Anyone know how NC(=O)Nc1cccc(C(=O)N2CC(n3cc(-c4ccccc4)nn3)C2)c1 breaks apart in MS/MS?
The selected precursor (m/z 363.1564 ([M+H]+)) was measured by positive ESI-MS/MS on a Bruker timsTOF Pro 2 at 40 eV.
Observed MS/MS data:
**low, ≤ 5 %** 90.034 [C6H4N+], 92.050 [C6H6N+], 156.082
**mid, 5–30 %** 118.029 [C7H4NO+], 120.045 [C7H6NO+], 135.056 [C7H7N2O+]
**high, > 30 %** 146.024 [C8H4NO2+], 163.051 [C8H7N2O2+]
Collision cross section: 181.7
